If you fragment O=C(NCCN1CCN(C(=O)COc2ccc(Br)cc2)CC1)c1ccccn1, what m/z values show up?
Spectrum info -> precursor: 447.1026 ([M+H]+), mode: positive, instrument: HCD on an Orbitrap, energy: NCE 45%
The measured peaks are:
| m/z | rel. int. | ion |
|---|---|---|
| 96.0441 | 4 | C5H6NO+ |
| 105.0445 | 5 | C6H5N2+ |
| 106.0285 | 3 | C6H4NO+ |
| 124.0390 | 11 | C6H6NO2+ |
| 149.0708 | 100 | C8H9N2O+ |
